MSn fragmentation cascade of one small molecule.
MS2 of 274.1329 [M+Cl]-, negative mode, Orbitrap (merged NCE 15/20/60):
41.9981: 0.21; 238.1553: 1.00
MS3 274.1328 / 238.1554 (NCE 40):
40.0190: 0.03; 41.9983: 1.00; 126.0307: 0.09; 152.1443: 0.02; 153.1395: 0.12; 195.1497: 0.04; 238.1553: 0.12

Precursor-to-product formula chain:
C12H21ClN3O2-, minus ClH gives C12H20N3O2-
Question: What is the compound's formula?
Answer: C12H21N3O2
Question: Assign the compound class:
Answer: Diazines / Pyrimidines and pyrimidine derivatives
Question: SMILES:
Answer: CCCCCCCCNc1cc(=O)[nH]c(=O)[nH]1
